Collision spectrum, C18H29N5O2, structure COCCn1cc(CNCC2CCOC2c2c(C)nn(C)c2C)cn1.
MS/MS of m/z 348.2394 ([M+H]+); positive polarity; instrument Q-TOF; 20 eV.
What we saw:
strong (>30%): 139.0871 [C7H11N2O+] 181.1345 [C10H17N2O+] 348.2400 [C18H30N5O2+]
medium (5-30%): 168.1143 [C8H14N3O+] 193.1342 [C11H17N2O+] 249.1716
weak (<5%): 111.0925 [C6H11N2+] 319.2129 [C17H27N4O2+]
